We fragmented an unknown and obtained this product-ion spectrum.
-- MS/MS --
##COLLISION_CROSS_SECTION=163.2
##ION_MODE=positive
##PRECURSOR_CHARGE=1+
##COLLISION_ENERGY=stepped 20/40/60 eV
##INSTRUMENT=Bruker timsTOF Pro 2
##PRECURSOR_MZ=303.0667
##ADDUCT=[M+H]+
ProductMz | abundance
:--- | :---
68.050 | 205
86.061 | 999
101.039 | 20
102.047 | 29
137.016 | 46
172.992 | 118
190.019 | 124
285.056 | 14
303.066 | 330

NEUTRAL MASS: 302.0589
FRAGMENTS: 190.019 C8H10Cl2N+, 172.992 C8H7Cl2+, 137.016 C8H6Cl+, 86.061 C4H8NO+, 68.050 C4H6N+
FORMULA: C13H16Cl2N2O2
SMILES: O=C(NCCc1cccc(Cl)c1Cl)C1CC(O)CN1
